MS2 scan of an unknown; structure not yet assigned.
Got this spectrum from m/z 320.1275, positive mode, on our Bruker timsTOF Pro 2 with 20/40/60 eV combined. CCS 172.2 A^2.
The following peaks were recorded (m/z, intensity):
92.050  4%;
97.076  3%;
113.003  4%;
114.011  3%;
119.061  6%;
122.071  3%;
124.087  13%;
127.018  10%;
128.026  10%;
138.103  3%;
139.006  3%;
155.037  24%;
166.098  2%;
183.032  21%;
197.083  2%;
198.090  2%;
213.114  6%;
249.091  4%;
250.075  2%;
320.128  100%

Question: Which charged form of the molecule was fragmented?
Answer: [M+H]+
Question: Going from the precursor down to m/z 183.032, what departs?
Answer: C7H11N3
Question: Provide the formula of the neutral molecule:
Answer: C15H18ClN5O
Question: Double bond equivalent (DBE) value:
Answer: 9
Question: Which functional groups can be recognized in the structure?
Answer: aniline nitrogen; pyridine; morpholine; pyrimidine; aryl chloride
Question: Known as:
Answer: 4-[4-(3-chloropyridin-4-yl)morpholin-2-yl]-N,N-dimethylpyrimidin-2-amine
Question: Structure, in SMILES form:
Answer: CN(C)c1nccc(C2CN(c3ccncc3Cl)CCO2)n1
